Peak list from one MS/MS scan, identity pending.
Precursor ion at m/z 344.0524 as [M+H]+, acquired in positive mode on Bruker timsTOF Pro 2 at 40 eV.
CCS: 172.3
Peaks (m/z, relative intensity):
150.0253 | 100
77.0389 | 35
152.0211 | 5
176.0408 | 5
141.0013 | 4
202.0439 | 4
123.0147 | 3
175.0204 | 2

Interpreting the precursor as [M+H]+ gives M = 344.0524 - 1.0073, i.e. 343.0451 Da.
Mass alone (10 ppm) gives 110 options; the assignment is C16H13N3O2S2, error +0.6 ppm, RDBE 12.
Subformula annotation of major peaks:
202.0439 C10H8N3S+, loss of C6H6O2S
176.0408 C9H8N2S+, loss of C7H6NO2S
150.0253 C7H6N2S+, loss of C9H8NO2S
141.0013 C6H5O2S+, loss of C10H9N3S
77.0389 C6H5+, loss of C10H9N3O2S2; phenyl
Structural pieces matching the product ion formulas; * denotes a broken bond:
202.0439 *N(CCC#N)c1nc2ccccc2s1
176.0408 *CCN(*)c1nc2ccccc2s1
150.0253 *N(*)c1nc2ccccc2s1
141.0013 *S(=O)(=O)c1ccccc1
Assigned: N-(1,3-benzothiazol-2-yl)-N-(2-cyanoethyl)benzenesulfonamide / C16H13N3O2S2 / c1ccccc1S(=O)(=O)N(CCC#N)c1nc2ccccc2s1
